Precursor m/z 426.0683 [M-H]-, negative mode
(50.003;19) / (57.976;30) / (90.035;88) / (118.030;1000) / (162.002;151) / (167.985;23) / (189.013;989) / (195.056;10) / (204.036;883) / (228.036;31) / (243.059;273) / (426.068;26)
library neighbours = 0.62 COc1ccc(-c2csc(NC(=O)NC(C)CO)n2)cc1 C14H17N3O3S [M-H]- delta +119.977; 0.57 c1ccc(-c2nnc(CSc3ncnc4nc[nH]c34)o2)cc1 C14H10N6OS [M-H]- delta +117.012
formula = C21H18ClN3O3S
fragments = 243.059 C13H11N2OS-; 118.030 C7H4NO-; 90.035 C6H4N-
smiles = COc1ccc(-c2cn3c(CC(=O)Nc4ccc(OC)c(Cl)c4)csc3n2)cc1
name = N-(3-chloro-4-methoxyphenyl)-2-[6-(4-methoxyphenyl)imidazo[2,1-b][1,3]thiazol-3-yl]acetamide
instrument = Orbitrap ID-X, MSn scans merged into one pseudo-MS2
collision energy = stepped or merged NCE 20/30/40/60
